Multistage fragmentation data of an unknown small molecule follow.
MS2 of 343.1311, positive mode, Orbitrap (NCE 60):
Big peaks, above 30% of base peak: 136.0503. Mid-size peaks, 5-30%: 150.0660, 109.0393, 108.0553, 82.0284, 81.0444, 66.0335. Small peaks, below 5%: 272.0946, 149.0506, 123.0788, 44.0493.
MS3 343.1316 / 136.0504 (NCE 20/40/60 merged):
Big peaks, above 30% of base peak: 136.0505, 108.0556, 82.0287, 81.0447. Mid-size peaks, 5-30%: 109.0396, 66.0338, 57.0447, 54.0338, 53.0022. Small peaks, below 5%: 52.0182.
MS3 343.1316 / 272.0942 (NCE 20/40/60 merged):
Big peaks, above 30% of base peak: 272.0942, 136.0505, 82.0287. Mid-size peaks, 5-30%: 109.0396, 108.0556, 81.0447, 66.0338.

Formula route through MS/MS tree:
C16H16FN6O2+, minus C3H5NO gives C13H11FN5O+
Anyone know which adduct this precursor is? [M+H]+
Give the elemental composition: C16H15FN6O2
Inferred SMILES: CNC(=O)CN(C)c1ncncc1-c1nc(-c2ccccc2F)no1
